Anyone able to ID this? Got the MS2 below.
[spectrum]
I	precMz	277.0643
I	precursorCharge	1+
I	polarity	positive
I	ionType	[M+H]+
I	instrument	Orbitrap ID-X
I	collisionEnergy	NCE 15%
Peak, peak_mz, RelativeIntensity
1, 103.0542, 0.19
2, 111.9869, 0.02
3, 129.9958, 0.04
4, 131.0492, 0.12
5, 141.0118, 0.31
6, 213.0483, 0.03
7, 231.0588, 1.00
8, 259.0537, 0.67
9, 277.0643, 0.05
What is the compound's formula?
C13H12N2O3S
Functional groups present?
carboxylic acid; amide; benzene ring; thiazole
Structure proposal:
O=C(NCC(C(=O)O)c1ccccc1)c1cscn1
